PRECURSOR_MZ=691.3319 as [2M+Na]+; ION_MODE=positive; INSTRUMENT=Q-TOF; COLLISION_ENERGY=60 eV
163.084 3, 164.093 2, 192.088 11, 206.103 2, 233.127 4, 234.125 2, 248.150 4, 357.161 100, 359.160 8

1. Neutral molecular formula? C18H26N2O2S
2. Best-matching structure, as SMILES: CC(C)C(Sc1ccccc1)C(=O)N1CCCN(C(C)=O)CC1
